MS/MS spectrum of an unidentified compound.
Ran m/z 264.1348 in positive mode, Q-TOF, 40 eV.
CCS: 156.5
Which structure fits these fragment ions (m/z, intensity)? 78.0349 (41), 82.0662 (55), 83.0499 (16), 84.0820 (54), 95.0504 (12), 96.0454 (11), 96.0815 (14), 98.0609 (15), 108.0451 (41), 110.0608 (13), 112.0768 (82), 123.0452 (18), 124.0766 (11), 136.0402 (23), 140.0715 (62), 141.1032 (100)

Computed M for [M+H]+: 264.1348 - 1.0073 = 263.1275
Searched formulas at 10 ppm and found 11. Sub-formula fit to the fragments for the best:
C13H17N3O3 +2.0 ppm, 100%
C8H18ClN7O +5.3 ppm, 86%
C7H18N7O2P +5.9 ppm, 96%
Most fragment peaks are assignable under C13H17N3O3, so it is kept (+2.0 ppm, RDBE 7).
Key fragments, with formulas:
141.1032 C7H13N2O+, loss of C6H5NO2
140.0715 C7H10NO2+, loss of C6H8N2O
136.0402 C7H6NO2+, loss of C6H12N2O
123.0452 C7H7O2+, loss of C6H11N3O
112.0768 C6H10NO+, loss of C7H8N2O2
108.0451 C6H6NO+, loss of C7H12N2O2
84.0820 C5H10N+, loss of C8H8N2O3
82.0662 C5H8N+, loss of C8H10N2O3
78.0349 C5H4N+, loss of C8H14N2O3
Annotation: CC1CN(C(=O)COc2cccnc2)CC1C(N)=O, C13H17N3O3
